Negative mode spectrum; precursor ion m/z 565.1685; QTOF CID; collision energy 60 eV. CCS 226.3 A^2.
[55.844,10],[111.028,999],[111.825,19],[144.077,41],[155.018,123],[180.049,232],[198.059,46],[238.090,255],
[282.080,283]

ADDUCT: [2M-H]-
FORMULA: C13H17NO4S
SMILES: Cc1cc(C(=O)N2CCOCC2CC(=O)O)c(C)s1
